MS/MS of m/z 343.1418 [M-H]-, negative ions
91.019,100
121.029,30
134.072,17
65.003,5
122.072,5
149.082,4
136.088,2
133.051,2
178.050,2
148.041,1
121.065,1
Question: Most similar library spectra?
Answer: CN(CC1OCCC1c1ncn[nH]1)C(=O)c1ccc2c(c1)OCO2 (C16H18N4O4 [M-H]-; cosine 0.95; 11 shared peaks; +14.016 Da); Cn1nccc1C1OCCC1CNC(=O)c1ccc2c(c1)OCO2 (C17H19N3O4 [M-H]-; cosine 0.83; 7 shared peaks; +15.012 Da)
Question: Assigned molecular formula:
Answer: C17H20N4O4
Question: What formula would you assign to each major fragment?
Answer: 134.072 C7H8N3-; 121.029 C7H5O2-; 91.019 C6H3O-
Question: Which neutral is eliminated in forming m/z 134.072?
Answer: C10H11NO4
Question: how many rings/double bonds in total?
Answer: 10
Question: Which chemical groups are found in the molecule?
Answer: amide; benzene ring
Question: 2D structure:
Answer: Cc1n[nH]c(C2CCOC2CN(C)C(=O)c2ccc3c(c2)OCO3)n1
Question: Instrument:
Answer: Bruker timsTOF Pro 2
Question: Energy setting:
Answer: 60 eV
Question: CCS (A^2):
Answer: 175.9
